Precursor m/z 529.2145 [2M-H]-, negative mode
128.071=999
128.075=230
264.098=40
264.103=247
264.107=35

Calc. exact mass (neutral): 265.1114. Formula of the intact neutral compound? C14H16FNO3. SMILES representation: O=C(O)C1CCCCN1C(=O)Cc1ccc(F)cc1. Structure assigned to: (2R)-1-[2-(4-fluorophenyl)acetyl]piperidine-2-carboxylic acid. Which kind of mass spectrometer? Bruker timsTOF Pro 2. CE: 40 eV. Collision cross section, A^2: 223.3.
